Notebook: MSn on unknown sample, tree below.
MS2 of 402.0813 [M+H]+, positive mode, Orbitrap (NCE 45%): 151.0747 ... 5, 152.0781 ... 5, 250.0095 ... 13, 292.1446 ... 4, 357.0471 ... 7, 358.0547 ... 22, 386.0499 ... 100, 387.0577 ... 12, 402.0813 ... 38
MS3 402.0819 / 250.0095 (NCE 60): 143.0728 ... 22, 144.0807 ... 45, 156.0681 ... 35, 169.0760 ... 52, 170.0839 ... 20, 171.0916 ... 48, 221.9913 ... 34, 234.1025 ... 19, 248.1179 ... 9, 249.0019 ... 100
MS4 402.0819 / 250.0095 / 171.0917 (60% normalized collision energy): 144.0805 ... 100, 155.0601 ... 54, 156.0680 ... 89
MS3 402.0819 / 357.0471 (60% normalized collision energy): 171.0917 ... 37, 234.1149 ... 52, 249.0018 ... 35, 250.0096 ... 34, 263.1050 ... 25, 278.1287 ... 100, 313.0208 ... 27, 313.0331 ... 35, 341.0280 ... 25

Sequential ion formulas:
C19H21BrN3O2+, minus C8H10NO2 gives C11H11BrN2+, minus Br gives C11H11N2+
Formula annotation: C19H20BrN3O2. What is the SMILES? COc1ccc(Nc2cc(C)nc3c(C)cc(Br)c(N)c23)cc1OC.
